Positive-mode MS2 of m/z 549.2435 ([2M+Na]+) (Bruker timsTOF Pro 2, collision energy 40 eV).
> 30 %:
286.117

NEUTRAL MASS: 263.1270
FORMULA: C13H17N3O3
